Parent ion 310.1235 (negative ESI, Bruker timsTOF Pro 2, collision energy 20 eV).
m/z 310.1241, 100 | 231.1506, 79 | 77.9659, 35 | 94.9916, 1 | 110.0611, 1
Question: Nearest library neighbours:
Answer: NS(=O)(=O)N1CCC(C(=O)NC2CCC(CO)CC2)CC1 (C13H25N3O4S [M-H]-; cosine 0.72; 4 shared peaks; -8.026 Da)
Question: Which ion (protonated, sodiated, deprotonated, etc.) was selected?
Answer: [M-H]-
Question: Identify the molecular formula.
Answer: C14H21N3O3S
Question: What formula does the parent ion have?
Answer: C14H20N3O3S-
Question: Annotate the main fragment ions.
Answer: 231.1506 C14H19N2O-; 77.9659 NO2S-
Question: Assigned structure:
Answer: Cc1ccc(CNC(=O)C2CCN(S(N)(=O)=O)CC2)cc1
